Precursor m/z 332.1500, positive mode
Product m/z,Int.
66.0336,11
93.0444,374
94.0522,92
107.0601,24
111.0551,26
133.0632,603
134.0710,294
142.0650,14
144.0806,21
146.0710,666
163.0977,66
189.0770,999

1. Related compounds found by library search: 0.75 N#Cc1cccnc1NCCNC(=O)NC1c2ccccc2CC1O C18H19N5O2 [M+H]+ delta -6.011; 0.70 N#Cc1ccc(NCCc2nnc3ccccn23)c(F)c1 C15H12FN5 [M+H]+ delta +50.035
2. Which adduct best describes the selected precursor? [M+H]+
3. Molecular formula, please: C19H17N5O
4. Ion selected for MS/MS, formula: C19H18N5O+
5. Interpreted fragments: 189.0770 C9H9N4O+; 163.0977 C8H11N4+; 146.0710 C8H8N3+; 134.0710 C7H8N3+; 133.0632 C7H7N3+
6. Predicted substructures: urea, benzene ring, pyridine
7. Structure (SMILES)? O=C(NCCc1nnc2ccccn12)Nc1cccc2ccccc12
8. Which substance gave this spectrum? 1-naphthalen-1-yl-3-[2-([1,2,4]triazolo[4,3-a]pyridin-3-yl)ethyl]urea
9. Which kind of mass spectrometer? Orbitrap ID-X
10. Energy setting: NCE 60
